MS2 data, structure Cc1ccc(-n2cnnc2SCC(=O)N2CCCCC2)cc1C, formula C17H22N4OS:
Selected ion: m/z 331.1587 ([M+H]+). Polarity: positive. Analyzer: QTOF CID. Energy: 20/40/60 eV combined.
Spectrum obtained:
105.0703 | 35
130.0682 | 36
145.0790 | 23
156.0812 | 41
157.0814 | 25
159.0921 | 47
160.0995 | 46
164.0535 | 172
174.1035 | 25
191.0646 | 40
203.0521 | 26
218.0753 | 211
246.0702 | 999
248.0673 | 65
331.1587 | 122
Ion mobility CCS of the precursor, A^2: 183.0
